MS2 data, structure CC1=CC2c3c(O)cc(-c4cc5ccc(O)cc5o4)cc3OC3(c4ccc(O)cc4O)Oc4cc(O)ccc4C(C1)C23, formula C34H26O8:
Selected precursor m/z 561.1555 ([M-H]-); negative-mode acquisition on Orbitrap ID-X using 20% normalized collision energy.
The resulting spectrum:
strong (>30%): 451.119 561.156
medium (5-30%): 109.029 319.097 241.050
